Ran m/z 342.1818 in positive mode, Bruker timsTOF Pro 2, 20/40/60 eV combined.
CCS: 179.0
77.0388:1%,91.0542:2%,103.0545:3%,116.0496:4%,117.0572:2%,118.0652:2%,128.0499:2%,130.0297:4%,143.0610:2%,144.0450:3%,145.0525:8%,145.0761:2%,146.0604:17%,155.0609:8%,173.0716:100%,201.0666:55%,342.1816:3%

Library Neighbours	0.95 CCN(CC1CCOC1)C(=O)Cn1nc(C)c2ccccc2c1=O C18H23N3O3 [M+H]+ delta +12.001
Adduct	[M+H]+
Neutral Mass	341.1739
Formula	C19H23N3O3
Precursor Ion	C19H24N3O3+
Fragments	201.0666 C11H9N2O2+; 173.0716 C10H9N2O+; 155.0609 C10H7N2+
Groups	amide, benzene ring
Smiles	c1cccc2c(C)nn(CC(=O)N(CC3CCOC3)C3CC3)c(=O)c12
